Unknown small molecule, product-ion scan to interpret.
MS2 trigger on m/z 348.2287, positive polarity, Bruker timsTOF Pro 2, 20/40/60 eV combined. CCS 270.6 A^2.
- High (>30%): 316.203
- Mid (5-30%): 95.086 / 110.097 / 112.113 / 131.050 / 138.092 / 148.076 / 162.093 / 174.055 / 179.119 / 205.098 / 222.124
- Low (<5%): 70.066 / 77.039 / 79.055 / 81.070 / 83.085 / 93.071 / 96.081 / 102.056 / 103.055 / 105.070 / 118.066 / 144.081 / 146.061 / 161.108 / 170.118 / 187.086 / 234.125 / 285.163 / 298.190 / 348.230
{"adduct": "[M+H]+", "neutral_losses": "CH4O (methanol) to 316.203", "formula": "C19H29N3O3", "smiles": "CNC(=O)c1cccc(CCNC(=O)N2CCCC(C)(OC)CC2)c1", "name": "4-methoxy-4-methyl-N-{2-[3-(methylcarbamoyl)phenyl]ethyl}azepane-1-carboxamide"}
